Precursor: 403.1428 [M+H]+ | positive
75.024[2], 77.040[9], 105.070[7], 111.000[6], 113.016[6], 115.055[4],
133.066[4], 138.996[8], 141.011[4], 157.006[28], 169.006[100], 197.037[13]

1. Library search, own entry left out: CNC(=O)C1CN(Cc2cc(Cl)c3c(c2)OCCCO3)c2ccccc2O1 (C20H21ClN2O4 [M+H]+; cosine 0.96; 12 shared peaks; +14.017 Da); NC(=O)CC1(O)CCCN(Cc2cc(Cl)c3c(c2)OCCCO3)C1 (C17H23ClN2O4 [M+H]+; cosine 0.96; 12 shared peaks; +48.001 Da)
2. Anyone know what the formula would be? C21H23ClN2O4
3. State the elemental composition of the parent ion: C21H24ClN2O4+
4. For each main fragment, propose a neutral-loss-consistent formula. 197.037 C10H10ClO2+, 169.006 C8H6ClO2+, 157.006 C7H6ClO2+, 138.996 C7H4ClO+, 113.016 C6H6Cl+, 111.000 C6H4Cl+, 105.070 C8H9+, 77.040 C6H5+
5. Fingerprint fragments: 77.040 = phenyl
6. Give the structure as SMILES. C(c1cc(Cl)c2c(c1)OCCCO2)N1CC(C(=O)N(C)C)Oc2ccccc21
7. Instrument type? Bruker timsTOF Pro 2
8. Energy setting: 60 eV
9. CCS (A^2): 195.0
